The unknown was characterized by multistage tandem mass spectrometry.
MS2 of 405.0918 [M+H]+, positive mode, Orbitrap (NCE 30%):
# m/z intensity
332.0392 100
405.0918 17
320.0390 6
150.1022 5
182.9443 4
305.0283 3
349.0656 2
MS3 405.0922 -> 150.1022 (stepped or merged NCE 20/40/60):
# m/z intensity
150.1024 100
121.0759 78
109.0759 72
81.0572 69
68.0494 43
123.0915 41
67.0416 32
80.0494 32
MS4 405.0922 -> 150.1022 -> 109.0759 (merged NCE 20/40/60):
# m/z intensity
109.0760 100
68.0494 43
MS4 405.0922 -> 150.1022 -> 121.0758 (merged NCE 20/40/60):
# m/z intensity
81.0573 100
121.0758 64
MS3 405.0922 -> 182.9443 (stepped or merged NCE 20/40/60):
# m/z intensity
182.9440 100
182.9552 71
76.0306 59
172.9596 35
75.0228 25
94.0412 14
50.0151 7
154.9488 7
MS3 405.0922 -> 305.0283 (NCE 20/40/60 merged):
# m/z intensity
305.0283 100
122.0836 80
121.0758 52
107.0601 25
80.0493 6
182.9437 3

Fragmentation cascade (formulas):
C18H22BrN4O2+ -(C10H10BrNO2)-> C8H12N3+ -(C2H3N)-> C6H9N2+
C18H22BrN4O2+ -(C10H10BrNO2)-> C8H12N3+ -(CH3N)-> C7H9N2+
C18H22BrN4O2+ -(C11H18N4O)-> C7H4BrO+
Suggest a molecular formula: C18H21BrN4O2
Putative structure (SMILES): CCC(=O)NCc1nc2c(n1C)CN(C(=O)c1cccc(Br)c1)CC2
Q: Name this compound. N-{[5-(3-BROMOBENZOYL)-3-METHYL-3H,4H,5H,6H,7H-IMIDAZO[4,5-C]PYRIDIN-2-YL]METHYL}PROPANAMIDE
